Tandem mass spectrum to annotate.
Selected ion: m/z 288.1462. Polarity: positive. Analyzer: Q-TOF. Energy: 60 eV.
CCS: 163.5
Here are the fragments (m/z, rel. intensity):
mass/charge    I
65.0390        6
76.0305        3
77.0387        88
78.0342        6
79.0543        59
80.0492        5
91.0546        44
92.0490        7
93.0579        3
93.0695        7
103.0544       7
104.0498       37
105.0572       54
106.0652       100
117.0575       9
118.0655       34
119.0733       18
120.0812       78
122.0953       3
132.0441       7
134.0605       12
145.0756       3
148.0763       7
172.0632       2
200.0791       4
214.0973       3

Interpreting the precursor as [M+H]+ gives M = 288.1462 - 1.0073, i.e. 287.1389 Da.
Taking C14H17N5O2 from the 18 candidates at 10 ppm (+2.4 ppm error, RDBE 9).
Product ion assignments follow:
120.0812 C8H10N+, loss of C6H8N4O2
119.0733 C8H9N+, loss of C6H9N4O2
118.0655 C8H8N+, loss of C6H10N4O2
106.0652 C7H8N+, loss of C7H10N4O2
105.0572 C7H7N+, loss of C7H11N4O2
104.0498 C7H6N+, loss of C7H12N4O2
91.0546 C7H7+, loss of C7H11N5O2
79.0543 C6H7+, loss of C8H11N5O2
77.0387 C6H5+, loss of C8H13N5O2; phenyl
Substructures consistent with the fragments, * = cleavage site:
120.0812 *c1cccc(N(C)C)c1
119.0733 *c1cccc(N(C)C)c1
118.0655 *c1cccc(N(C)C)c1
79.0543 *c1cccc(*)c1
Confirmed: CN(C)c1cccc(C(=O)Nc2cnn(CC(N)=O)c2)c1 (C14H17N5O2).
